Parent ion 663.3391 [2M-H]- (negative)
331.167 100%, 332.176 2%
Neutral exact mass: 332.1736
Elemental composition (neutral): C18H24N2O4
Ion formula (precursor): C36H47N4O8-
Which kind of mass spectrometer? Bruker timsTOF Pro 2
Which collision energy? 20 eV
Collision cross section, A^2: 240.4
